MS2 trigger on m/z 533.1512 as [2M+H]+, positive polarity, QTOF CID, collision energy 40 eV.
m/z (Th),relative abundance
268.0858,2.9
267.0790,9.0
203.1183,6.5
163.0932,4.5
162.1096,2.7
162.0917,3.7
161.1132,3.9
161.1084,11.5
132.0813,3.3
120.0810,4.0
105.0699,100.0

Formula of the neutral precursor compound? C12H14N2O3S
Structure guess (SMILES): Cc1cccc(CS(=O)(=O)Cc2noc(C)n2)c1
Title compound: 5-methyl-3-{[(3-methylphenyl)methanesulfonyl]methyl}-1,2,4-oxadiazole
